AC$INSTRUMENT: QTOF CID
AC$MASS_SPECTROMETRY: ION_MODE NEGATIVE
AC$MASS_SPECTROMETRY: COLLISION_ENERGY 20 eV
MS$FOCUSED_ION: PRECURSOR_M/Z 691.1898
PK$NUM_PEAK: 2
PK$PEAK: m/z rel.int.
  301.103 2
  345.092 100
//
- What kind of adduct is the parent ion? [2M-H]-
- Monoisotopic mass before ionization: 346.0987
- Which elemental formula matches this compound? C17H18N2O4S
- Proposed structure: CC(C)C1CN(S(=O)(=O)c2cc(C(=O)O)ccn2)c2ccccc21
- Name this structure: 2-{[3-(propan-2-yl)-2,3-dihydro-1H-indol-1-yl]sulfonyl}pyridine-4-carboxylic acid
